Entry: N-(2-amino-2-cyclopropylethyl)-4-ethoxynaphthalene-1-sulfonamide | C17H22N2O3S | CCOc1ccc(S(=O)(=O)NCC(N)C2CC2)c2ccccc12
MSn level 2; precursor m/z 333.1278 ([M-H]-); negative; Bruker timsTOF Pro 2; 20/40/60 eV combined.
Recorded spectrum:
Medium (5-30%): 77.9657; 158.0366; 170.0614; 206.0036
Tall (30-100%): 142.0418; 234.0229; 333.1277
CCS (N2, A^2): 182.9
